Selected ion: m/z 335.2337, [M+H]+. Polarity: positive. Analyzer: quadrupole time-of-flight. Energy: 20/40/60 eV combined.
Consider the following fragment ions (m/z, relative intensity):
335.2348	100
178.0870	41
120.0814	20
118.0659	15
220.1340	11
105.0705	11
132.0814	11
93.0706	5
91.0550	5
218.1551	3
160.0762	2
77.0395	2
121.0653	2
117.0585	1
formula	C19H30N2O3
smiles	CC(C)OCC(=O)NCc1ccccc1CN1CC(C)OC(C)C1
